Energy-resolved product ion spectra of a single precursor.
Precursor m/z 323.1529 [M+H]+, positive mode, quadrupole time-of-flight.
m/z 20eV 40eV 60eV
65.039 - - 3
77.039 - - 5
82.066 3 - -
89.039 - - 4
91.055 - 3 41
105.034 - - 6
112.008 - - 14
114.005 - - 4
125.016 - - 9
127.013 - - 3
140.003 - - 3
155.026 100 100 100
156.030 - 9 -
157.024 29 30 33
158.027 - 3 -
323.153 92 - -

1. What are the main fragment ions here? 155.026 C8H8ClO+, 112.008 C6H5Cl+, 91.055 C7H7+
2. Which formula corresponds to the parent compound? C17H23ClN2O2
3. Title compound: 1-{1-[(2-chloro-4-methoxyphenyl)methyl]piperidin-4-yl}pyrrolidin-2-one
4. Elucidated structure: COc1ccc(CN2CCC(N3CCCC3=O)CC2)c(Cl)c1
